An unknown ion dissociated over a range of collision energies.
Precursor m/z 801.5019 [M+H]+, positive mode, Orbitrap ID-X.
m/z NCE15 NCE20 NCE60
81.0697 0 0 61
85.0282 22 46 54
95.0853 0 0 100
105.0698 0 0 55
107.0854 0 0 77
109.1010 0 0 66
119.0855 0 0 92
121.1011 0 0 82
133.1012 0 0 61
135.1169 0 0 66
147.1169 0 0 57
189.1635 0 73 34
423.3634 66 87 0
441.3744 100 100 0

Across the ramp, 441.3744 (C30H49O2+) is the base peak at the low end and 95.0853 (C7H11+) at the high end.
Major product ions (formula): 441.3744 C30H49O2+; 423.3634 C30H47O+; 189.1635 C14H21+; 147.1169 C11H15+; 135.1169 C10H15+; 133.1012 C10H13+; 121.1011 C9H13+; 119.0855 C9H11+
Proposed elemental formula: C42H72O14
Classification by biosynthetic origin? Terpenoids / Triterpenoids
Compound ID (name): Mogroside IIe
Candidate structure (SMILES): CC(CCC(OC1OC(CO)C(O)C(O)C1O)C(C)(C)O)C1CCC2(C)C3CC=C4C(CCC(OC5OC(CO)C(O)C(O)C5O)C4(C)C)C3(C)C(O)CC12C
Organism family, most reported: Cucurbitaceae
